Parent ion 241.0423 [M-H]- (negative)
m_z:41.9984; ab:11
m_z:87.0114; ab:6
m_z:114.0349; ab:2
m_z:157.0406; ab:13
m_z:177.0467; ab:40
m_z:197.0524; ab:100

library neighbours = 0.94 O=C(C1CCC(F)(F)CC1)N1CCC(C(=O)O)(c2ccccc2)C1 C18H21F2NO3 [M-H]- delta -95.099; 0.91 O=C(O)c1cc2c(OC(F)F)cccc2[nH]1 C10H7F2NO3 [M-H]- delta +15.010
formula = C10H8F2N2O3
precursor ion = C10H7F2N2O3-
fragments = 197.0524 C9H7F2N2O-, 177.0467 C9H6FN2O-, 157.0406 C9H5N2O-, 41.9984 CNO-
rdbe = 7
smiles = c1(F)cc(F)c(C(=O)O)cc1N1CCNC1=O
instrument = Orbitrap ID-X
collision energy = merged NCE 15/20/60
